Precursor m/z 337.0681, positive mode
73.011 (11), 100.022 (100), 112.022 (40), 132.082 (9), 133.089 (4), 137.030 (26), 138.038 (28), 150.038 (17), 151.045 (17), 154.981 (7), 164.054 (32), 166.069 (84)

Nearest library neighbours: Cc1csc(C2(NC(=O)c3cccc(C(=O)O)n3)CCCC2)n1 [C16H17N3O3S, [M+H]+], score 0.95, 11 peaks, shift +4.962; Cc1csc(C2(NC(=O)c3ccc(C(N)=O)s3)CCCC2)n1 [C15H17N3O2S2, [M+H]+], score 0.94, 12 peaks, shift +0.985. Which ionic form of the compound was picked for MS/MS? [M+H]+. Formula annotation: C15H16N2O3S2. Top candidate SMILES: c1(C(=O)NC2(c3nc(C)cs3)CCCC2)ccc(C(=O)O)s1. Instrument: Bruker timsTOF Pro 2. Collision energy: 60 eV. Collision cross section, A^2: 176.8.
